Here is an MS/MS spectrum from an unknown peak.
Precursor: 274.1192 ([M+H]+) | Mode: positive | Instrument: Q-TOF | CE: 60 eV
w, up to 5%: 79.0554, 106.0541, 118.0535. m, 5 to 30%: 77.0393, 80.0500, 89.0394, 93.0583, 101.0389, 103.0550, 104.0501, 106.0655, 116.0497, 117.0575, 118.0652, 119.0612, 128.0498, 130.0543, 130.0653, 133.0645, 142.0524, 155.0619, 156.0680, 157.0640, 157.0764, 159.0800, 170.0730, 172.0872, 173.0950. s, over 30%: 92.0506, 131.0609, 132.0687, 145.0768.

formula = C14H15N3O3
smiles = CCC(=O)Nc1cccc(-n2ncc(C(=O)O)c2C)c1
